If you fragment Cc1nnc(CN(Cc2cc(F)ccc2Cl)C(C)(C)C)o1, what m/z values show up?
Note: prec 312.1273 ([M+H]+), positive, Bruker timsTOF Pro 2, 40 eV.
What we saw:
143.006 : 100 [C7H5ClF+]
172.033 : 15 [C8H8ClFN+]
85.040 : 14 [C3H5N2O+]
